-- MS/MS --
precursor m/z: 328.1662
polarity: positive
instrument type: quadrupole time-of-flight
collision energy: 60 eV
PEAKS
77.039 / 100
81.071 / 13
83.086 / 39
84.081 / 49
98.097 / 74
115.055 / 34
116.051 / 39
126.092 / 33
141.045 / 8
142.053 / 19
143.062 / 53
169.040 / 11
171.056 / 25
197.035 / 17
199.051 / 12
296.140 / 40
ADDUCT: [M+H]+
NEUTRAL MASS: 327.1583
PRECURSOR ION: C18H22N3O3+
FRAGMENTS: 143.062 C9H7N2+; 98.097 C6H12N+; 77.039 C6H5+
DIAGNOSTIC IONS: 84.081 = tetrahydropyridinium (piperidine type), 77.039 = phenyl
FORMULA: C18H21N3O3
RDBE: 10
GROUPS: ester; amide; methoxy; benzene ring; piperidine; pyrazole
SMILES: COC(=O)c1cc(C(=O)N2CCCC(C)C2)n(-c2ccccc2)n1
